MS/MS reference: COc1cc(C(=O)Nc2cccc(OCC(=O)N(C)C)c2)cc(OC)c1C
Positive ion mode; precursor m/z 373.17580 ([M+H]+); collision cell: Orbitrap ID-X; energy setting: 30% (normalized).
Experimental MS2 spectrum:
46.06518 5 C2H8N+
58.06513 29 C3H8N+
86.06002 9 C4H8NO+
153.09104 12 C9H13O2+
179.07039 100 C10H11O3+
221.09242 9 C11H13N2O3+
355.16499 16 C20H23N2O4+
373.17573 4 C20H25N2O5+
